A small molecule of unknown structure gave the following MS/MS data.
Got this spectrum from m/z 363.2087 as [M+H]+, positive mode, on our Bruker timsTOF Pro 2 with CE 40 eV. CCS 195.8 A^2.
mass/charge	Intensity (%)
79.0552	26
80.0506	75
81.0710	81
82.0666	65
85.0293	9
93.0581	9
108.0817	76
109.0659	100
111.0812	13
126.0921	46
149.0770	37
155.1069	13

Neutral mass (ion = [M+H]+): 363.2087 - 1.0073 = 362.2014 Da.
formula_candidates=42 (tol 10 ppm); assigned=C20H27FN2O3; error=+2.4 ppm; rdbe=8
Fragments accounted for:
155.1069 C9H15O2+, loss of C11H13FN2O
149.0770 C10H10F+, loss of C10H18N2O3
126.0921 C7H12NO+, loss of C13H16FNO2
111.0812 C7H11O+, loss of C13H17FN2O2
85.0293 C4H5O2+, loss of C16H23FN2O
82.0666 C5H8N+, loss of C15H20FNO3
81.0710 C6H9+, loss of C14H19FN2O3
Formula C20H27FN2O3 - structure C1CCOC12C(NC(=O)NC1CC(c3cccc(F)c3)C1)CC2OCC.
Note: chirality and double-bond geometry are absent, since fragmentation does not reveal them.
